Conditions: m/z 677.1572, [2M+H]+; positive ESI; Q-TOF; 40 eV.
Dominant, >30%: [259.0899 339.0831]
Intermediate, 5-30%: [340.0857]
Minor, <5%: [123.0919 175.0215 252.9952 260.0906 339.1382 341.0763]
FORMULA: C15H18N2O3S2
GROUPS: amide, sulfone, primary amine, benzene ring, pyrrolidine, thiophene
SMILES: CS(=O)(=O)Cc1c(C(=O)N2CCC(N)C2)sc2ccccc12
